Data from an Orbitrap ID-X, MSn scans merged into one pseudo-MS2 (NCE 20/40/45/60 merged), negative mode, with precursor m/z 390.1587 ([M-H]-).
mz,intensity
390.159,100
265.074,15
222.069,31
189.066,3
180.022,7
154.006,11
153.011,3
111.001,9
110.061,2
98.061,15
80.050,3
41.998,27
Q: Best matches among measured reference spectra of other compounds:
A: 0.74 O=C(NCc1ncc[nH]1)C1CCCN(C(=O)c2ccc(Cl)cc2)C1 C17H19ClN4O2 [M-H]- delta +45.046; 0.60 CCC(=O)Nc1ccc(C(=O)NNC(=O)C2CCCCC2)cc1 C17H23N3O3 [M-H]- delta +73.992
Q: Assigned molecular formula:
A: C20H26ClN3O3
Q: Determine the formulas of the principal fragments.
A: 265.074 C13H14ClN2O2-, 222.069 C12H13ClNO-, 154.006 C7H5ClNO-, 98.061 C5H8NO-, 41.998 CNO-
Q: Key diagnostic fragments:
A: 41.998 = cyanate
Q: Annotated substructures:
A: amide; lactam; benzene ring; piperidine; aryl chloride
Q: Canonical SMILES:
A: CC(C)N1CC(NC(=O)C2CCCN(C(=O)c3ccc(Cl)cc3)C2)CC1=O
